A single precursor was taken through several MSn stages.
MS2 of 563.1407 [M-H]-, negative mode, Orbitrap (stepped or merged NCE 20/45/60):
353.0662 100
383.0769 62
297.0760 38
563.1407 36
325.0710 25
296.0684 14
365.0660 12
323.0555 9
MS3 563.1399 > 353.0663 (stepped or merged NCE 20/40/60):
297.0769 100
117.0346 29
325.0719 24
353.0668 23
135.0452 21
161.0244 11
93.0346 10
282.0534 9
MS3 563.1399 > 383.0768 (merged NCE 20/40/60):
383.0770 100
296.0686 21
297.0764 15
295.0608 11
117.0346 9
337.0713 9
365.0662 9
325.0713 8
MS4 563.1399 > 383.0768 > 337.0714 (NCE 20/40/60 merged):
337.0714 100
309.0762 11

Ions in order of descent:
C26H27O14- -(C7H14O7)-> C19H13O7-
C26H27O14- -(C6H12O6)-> C20H15O8- -(CH2O2)-> C19H13O6-
formula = C26H28O14
np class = Shikimates and Phenylpropanoids / Flavonoids
name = Vicenin-1
smiles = O=c1cc(-c2ccc(O)cc2)oc2c(C3OC(CO)C(O)C(O)C3O)c(O)c(C3OCC(O)C(O)C3O)c(O)c12
